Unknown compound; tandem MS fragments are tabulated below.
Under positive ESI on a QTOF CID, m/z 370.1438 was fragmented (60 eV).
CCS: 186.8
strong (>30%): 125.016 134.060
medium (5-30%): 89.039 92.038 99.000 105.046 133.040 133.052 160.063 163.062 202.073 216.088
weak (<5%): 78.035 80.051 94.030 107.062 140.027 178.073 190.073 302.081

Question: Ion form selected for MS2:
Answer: [M+H]+
Question: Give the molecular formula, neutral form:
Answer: C19H20ClN5O
Question: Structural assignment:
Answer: Cn1nnc2cc(C(=O)N(Cc3ccccc3Cl)C3CCCC3)cnc21
Question: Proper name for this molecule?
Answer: N-[(2-chlorophenyl)methyl]-N-cyclopentyl-3-methyl-3H-[1,2,3]triazolo[4,5-b]pyridine-6-carboxamide
